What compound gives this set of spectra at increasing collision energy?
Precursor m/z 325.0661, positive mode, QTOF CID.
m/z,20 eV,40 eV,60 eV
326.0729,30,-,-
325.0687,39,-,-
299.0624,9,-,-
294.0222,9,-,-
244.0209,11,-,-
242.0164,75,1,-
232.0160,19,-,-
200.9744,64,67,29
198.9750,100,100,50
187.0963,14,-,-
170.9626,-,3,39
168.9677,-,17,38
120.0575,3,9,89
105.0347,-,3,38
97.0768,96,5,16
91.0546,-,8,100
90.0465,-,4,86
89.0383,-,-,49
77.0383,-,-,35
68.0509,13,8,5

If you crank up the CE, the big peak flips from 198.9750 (C8H8BrO+) to 91.0546 (C7H7+).
ADDUCT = [M+H]+
FORMULA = C13H17BrN4O
SMILES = COc1ccc(Br)c(CN(C)Cc2cn(C)nn2)c1
